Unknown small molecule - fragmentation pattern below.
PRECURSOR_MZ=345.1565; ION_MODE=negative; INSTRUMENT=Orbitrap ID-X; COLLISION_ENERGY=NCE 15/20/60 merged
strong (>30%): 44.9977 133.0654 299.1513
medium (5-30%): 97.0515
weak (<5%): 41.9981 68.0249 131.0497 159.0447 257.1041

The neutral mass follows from [M+HCOO]- as 345.1565 - 44.9982 = 300.1583 Da.
Mass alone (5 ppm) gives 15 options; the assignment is C16H20N4O2, error -1.1 ppm, RDBE 9.
Formulas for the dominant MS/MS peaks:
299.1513 C16H19N4O2-, loss of formic acid from the adduct (CH2O2)
257.1041 C13H13N4O2-, loss of C4H8O2
133.0654 C9H9O-, loss of C8H12N4O3
97.0515 C3H5N4-, loss of C14H16O4
Substructures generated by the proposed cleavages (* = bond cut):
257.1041 *n1cnnc1CNC(=O)C1CCOc2ccccc21
133.0654 *C1CCOc2ccccc21
97.0515 *NCc1nncn1*
We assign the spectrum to N-{[4-(propan-2-yl)-4H-1,2,4-triazol-3-yl]methyl}-3,4-dihydro-2H-1-benzopyran-4-carboxamide, formula C16H20N4O2, SMILES CC(C)n1cnnc1CNC(=O)C1CCOc2ccccc21.
